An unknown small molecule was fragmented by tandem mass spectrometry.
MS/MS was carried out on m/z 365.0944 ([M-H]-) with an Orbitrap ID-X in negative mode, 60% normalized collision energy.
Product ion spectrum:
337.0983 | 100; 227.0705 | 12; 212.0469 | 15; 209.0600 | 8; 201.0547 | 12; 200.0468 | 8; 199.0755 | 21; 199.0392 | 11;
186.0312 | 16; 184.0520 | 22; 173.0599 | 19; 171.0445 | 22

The [M-H]- assignment implies a neutral mass of 365.0944 + 1.0073 = 366.1017 Da.
Of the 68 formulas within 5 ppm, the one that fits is C22H19ClO3 (-1.6 ppm, RDBE 13).
Can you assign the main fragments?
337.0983 C21H18ClO2-, loss of carbon monoxide (CO)
199.0755 C13H11O2-, loss of C9H7ClO
184.0520 C12H8O2-, loss of C10H10ClO
173.0599 C11H9O2-, loss of C11H9ClO
171.0445 C11H7O2-, loss of C11H11ClO
Classification: Naphthalenes / Naphthoquinones
The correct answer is Atovaquone, C22H19ClO3, SMILES O=C1C(=O)c2ccccc2C(O)=C1C1CCC(c2ccc(Cl)cc2)CC1.
